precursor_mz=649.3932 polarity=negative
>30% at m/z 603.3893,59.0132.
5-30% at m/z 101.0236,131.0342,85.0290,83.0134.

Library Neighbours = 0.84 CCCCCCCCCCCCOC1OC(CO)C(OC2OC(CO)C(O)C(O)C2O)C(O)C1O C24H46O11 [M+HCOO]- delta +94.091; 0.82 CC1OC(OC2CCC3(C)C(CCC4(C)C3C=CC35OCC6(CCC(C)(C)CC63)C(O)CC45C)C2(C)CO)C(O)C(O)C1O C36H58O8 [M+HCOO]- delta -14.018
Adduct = [M+HCOO]-
Formula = C35H56O8
Neutral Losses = CH2O2 (formic acid from the adduct) to 603.3893
Class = Lipids and lipid-like molecules > Prenol lipids
Groups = carboxylic acid; alcohol; glycoside
Smiles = CC1CCC2(C(=O)O)CCC3(C)C(=CCC4C5(C)CCC(OC6OCC(O)C(O)C6O)C(C)(C)C5CCC43C)C2C1(C)O
Name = ziyuglycoside II
Main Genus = Sanguisorba
Instrument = Orbitrap ID-X
Collision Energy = stepped or merged NCE 15/20/60
